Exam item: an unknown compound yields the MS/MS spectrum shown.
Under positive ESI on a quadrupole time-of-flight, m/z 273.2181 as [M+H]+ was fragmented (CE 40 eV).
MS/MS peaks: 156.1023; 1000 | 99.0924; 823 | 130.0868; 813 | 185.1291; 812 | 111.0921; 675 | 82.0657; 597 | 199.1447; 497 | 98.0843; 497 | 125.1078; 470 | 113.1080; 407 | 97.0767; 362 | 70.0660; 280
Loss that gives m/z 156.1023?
C6H15NO
Molecular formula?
C14H28N2O3
Tentative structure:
CCOCC(=O)N1CCN(CC(O)C(C)(C)C)CC1
